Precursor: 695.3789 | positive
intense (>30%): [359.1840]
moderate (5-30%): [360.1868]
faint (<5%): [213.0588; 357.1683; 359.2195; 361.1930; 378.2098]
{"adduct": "[2M+Na]+", "formula": "C20H24N4O", "instrument": "Bruker timsTOF Pro 2", "collision_energy": "40 eV", "ccs": "262.9"}
